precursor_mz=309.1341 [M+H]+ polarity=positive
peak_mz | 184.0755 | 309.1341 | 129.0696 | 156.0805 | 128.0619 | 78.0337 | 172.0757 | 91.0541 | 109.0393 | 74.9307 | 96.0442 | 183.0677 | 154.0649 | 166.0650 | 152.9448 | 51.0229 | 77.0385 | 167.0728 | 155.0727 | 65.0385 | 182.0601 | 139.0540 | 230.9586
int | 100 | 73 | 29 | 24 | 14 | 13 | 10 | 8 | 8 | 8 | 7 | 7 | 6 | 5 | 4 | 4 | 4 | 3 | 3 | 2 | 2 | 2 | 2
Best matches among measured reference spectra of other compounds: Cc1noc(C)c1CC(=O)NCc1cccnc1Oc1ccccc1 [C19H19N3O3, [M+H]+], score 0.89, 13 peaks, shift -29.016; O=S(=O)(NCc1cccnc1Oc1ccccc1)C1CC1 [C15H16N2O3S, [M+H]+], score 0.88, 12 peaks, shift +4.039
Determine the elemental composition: C17H16N4O2
Peak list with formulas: 184.0755 C12H10NO+, 183.0677 C12H9NO+, 172.0757 C11H10NO+, 156.0805 C11H10N+, 154.0649 C11H8N+, 109.0393 C5H5N2O+, 96.0442 C5H6NO+, 78.0337 C5H4N+
Degrees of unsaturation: 12
Q: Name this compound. 1-METHYL-N-[(2-PHENOXYPYRIDIN-3-YL)METHYL]-1H-PYRAZOLE-5-CARBOXAMIDE
Compound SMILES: c1(C(=O)NCc2cccnc2Oc2ccccc2)ccnn1C
Instrument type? Orbitrap ID-X, MSn scans merged into one pseudo-MS2
Which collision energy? NCE 15/20/30/40/60 merged
